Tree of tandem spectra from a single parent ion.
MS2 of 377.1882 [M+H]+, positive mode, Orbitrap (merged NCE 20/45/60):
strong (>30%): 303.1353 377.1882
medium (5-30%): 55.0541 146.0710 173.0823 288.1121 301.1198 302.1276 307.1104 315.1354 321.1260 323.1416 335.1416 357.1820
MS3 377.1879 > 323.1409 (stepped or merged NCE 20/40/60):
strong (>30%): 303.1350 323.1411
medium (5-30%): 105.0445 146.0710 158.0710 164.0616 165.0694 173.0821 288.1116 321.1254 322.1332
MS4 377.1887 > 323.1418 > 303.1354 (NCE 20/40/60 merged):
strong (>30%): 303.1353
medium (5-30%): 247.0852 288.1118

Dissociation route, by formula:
C21H22FN6+ -(C4H6)-> C17H16FN6+ -(FH)-> C17H15N6+
Formula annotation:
C21H21FN6
Output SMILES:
Cc1c(F)c(Nc2ccc(-c3cn(C)cn3)cn2)cc2c1ncn2CC1CC1
